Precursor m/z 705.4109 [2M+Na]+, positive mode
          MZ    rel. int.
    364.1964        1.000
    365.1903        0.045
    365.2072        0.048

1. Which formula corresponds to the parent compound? C20H27N3O2
2. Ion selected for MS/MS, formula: C40H54N6NaO4+
3. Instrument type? Bruker timsTOF Pro 2
4. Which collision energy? 20 eV
5. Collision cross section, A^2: 251.6
